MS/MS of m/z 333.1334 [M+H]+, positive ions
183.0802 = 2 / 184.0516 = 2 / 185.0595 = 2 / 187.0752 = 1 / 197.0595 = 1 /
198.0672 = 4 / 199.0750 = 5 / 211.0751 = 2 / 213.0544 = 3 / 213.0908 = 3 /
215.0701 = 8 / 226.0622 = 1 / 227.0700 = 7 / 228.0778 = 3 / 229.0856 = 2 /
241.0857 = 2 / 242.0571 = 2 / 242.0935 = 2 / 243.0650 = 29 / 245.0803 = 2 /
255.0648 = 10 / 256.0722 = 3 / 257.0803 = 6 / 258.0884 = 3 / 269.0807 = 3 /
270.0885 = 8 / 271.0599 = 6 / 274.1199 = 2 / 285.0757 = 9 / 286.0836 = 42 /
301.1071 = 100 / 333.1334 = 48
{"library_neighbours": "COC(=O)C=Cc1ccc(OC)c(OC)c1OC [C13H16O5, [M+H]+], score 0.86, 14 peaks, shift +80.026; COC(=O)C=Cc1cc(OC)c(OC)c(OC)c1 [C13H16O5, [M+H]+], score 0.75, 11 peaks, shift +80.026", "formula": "C18H20O6", "fragments": "301.1071 C17H17O5+, 286.0836 C16H14O5+, 285.0757 C16H13O5+, 271.0599 C15H11O5+, 270.0885 C16H14O4+, 257.0803 C15H13O4+, 255.0648 C15H11O4+, 227.0700 C14H11O3+", "smiles": "COC(=O)c1ccc(OC)c(-c2c(OC)cc(OC)cc2OC)c1", "instrument": "Orbitrap ID-X", "collision_energy": "merged NCE 20/30/60"}
